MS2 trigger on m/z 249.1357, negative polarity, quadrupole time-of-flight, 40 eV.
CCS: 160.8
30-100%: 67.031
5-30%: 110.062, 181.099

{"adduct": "[M-H]-", "neutral_mass": "250.1430", "formula": "C12H18N4O2", "precursor_ion": "C12H17N4O2-", "smiles": "CC1CC(=O)NC(C(=O)NCCn2cccn2)C1"}
